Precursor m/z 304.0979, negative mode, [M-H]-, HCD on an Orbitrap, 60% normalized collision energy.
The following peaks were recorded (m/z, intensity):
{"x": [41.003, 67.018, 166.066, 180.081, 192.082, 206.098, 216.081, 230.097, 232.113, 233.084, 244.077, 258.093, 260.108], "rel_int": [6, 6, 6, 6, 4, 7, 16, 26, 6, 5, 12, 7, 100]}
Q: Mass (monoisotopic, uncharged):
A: 305.1052
Q: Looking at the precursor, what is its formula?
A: C19H14NO3-
Q: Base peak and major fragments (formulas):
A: 260.108 C18H14NO-; 258.093 C18H12NO-; 244.077 C17H10NO-; 232.113 C17H14N-; 230.097 C17H12N-; 216.081 C16H10N-; 206.098 C15H12N-; 67.018 C4H3O-
Q: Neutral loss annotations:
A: CO2 (carbon dioxide) to 260.108; CH2O2 (formic acid (or H2O + CO)) to 258.093
Q: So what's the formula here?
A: C19H15NO3
Q: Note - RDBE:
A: 13
Q: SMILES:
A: c12ccccc1c(C(=O)O)c1c(n2)C(=Cc2ccco2)CCC1
